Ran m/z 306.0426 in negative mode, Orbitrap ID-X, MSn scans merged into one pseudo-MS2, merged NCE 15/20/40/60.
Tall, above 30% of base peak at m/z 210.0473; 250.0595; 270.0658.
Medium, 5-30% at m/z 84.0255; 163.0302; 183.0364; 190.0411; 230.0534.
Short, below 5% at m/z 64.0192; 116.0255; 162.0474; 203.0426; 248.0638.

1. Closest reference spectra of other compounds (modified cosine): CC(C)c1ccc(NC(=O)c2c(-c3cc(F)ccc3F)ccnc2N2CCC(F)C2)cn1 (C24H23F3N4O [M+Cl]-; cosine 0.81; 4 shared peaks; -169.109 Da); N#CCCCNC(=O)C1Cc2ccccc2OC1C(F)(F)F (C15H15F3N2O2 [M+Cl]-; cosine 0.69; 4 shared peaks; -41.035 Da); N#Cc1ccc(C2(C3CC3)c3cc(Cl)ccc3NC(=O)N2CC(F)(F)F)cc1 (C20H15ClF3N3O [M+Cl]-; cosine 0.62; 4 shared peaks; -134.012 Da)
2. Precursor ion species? [M+Cl]-
3. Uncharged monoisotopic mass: 271.0733
4. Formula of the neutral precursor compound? C12H9F4N3
5. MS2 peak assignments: 270.0658 C12H8F4N3-; 250.0595 C12H7F3N3-; 230.0534 C12H6F2N3-; 210.0473 C12H5FN3-; 183.0364 C11H4FN2-; 163.0302 C11H3N2-; 162.0474 C8H5FN3-; 84.0255 C4H3FN-
6. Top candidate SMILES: Fc1ccc2ncnc(NC3CC3C(F)(F)F)c2c1
